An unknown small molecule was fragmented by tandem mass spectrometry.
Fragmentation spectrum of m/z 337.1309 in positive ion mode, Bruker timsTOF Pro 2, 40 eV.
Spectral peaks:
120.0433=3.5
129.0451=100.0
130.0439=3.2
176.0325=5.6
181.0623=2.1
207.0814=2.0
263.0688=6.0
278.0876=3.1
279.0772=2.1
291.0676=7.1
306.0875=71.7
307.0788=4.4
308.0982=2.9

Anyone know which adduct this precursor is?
[M+H]+
Deduce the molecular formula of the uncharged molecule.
C18H16N4O3
Predicted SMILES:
c12ccccc1ncc(C(=O)Nc1ccc(OC)cc1C(=O)NC)n2
